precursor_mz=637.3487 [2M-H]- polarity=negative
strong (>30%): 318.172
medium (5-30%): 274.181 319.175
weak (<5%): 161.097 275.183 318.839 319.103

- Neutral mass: 319.1784
- Which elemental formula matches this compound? C18H25NO4
- Best-matching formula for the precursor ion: C36H49N2O8-
- rdbe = 7
- Moieties: carboxylic acid; lactam; methoxy; benzene ring
- Elucidated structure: COc1ccc(C2C(C(=O)O)CCC(=O)N2CC(C)(C)C)cc1
- Instrument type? Bruker timsTOF Pro 2
- Collision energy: 40 eV
- Collision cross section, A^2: 272.3
